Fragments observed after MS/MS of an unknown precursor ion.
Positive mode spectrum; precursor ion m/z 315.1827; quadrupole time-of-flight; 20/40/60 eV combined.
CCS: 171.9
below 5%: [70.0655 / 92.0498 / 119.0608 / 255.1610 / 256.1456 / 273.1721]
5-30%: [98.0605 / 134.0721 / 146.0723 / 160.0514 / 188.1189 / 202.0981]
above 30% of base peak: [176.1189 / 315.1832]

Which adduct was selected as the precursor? [M+H]+. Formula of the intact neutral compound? C17H22N4O2. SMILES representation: c1(NC(=O)C2CCN(C(C)=O)C2)nc2ccccc2n1CCC.
